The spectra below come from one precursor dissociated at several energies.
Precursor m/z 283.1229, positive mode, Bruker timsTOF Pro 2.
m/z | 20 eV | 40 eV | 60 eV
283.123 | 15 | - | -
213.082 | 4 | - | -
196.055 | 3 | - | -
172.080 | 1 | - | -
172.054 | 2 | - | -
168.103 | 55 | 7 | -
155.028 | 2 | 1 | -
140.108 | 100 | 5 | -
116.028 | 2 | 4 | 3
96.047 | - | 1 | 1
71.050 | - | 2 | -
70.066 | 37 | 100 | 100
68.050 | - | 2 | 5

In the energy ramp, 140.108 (C8H14NO+) starts as the base peak and 70.066 (C4H8N+) ends as it.
Question: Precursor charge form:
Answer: [M+H]+
Question: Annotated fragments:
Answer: 168.103 C9H14NO2+; 140.108 C8H14NO+; 70.066 C4H8N+
Question: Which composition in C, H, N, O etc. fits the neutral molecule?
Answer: C12H18N4O2S
Question: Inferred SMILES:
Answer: CCCC(=O)N1CCCC1C(=O)Nc1nc(C)ns1
